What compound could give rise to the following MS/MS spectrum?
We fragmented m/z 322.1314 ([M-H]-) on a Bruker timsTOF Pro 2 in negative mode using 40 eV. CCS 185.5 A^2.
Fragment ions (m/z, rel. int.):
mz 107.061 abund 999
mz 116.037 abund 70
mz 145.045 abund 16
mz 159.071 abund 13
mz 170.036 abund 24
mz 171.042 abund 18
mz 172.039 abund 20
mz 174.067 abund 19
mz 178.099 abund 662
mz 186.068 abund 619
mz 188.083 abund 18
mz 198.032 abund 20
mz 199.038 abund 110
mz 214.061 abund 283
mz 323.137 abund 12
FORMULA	C17H17N5O2
SMILES	C(=O)(CN(C)C(=O)c1ccc2[nH]cnc2c1)Nc1ccc(C)cn1
NAME	2-[1-(1H-1,3-benzodiazol-5-yl)-N-methylformamido]-N-(5-methylpyridin-2-yl)acetamide
